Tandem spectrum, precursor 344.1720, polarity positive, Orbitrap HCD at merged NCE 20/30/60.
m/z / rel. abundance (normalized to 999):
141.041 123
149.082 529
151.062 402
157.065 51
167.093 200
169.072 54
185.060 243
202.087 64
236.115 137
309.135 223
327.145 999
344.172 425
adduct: [M+H]+
neutral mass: 343.1644
precursor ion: C17H22N5O3+
fragments: 327.145 C17H19N4O3+; 151.062 C6H7N4O+; 149.082 C7H9N4+
neutral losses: H3N (ammonia) to 327.145
formula: C17H21N5O3
smiles: COc1ccc(C2C(C(N)=O)=C(C)Nc3nc(CCCO)nn32)cc1
